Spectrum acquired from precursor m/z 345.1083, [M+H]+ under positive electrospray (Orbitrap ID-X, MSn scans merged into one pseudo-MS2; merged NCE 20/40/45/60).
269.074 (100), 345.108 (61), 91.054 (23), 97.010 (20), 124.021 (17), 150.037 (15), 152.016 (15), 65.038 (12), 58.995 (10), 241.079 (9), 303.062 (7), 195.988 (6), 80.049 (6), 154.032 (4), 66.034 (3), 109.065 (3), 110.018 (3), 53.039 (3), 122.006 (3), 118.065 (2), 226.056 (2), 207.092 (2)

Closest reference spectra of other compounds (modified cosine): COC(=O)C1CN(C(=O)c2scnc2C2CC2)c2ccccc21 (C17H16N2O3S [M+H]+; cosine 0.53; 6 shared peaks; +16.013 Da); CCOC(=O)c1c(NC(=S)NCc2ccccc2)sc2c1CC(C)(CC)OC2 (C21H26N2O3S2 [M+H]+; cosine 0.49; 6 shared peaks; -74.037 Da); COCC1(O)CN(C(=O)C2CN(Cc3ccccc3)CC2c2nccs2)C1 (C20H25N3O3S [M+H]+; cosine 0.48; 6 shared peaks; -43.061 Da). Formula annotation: C18H20N2OS2. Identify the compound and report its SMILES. CCCSc1nc2sc(C)c(C)c2c(=O)n1-c1cccc(C)c1.
